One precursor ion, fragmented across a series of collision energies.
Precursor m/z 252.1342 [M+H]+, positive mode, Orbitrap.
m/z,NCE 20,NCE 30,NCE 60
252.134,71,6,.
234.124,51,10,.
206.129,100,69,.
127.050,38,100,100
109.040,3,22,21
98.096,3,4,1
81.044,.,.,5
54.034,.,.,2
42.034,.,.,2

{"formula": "C12H17N3O3", "smiles": "Cn1cnc(C(=O)N2CCCC(C)(C(=O)O)C2)c1"}
